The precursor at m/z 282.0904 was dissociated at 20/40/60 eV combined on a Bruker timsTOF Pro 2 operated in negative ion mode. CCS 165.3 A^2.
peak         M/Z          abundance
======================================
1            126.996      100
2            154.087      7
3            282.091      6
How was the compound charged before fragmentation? [M-H]-
Formula: C14H18ClNO3
Main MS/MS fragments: 154.087 C8H12NO2-; 126.996 C6H4ClO-
Structure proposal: O=C(O)C1CCCN(CCOc2ccccc2Cl)C1
So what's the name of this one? 1-[2-(2-chlorophenoxy)ethyl]piperidine-3-carboxylic acid
